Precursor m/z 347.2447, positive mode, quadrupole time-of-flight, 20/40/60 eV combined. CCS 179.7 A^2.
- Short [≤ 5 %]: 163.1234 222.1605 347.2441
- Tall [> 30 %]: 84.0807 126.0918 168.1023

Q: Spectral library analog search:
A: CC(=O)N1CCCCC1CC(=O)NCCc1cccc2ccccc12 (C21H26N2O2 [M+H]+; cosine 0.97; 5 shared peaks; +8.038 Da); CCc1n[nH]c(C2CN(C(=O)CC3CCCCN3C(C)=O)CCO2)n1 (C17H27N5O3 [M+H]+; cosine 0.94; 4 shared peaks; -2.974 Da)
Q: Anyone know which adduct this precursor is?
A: [M+H]+
Q: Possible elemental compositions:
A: C19H30N4O2 (+1.6 ppm), C16H31FN4O3 (-1.7 ppm), C17H35N2O3P (-3.2 ppm), C17H29F3N4 (+8.6 ppm), C16H31F5N2 (-9.6 ppm); 17 CHNOPSFCl formulas within 10 ppm
Q: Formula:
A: C19H30N4O2
Q: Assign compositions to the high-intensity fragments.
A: 168.1023 C9H14NO2+, 163.1234 C10H15N2+, 126.0918 C7H12NO+, 84.0807 C5H10N+
Q: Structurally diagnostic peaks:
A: 84.0807 = tetrahydropyridinium (piperidine type)
Q: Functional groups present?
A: amide, piperidine, pyrrolidine, pyrazole
Q: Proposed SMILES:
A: CC(=O)N1CCCCC1CC(=O)N1CCCC1c1c(C)nn(C)c1C
Q: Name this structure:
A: 2-(1-acetylpiperidin-2-yl)-1-[2-(1,3,5-trimethyl-1H-pyrazol-4-yl)pyrrolidin-1-yl]ethan-1-one
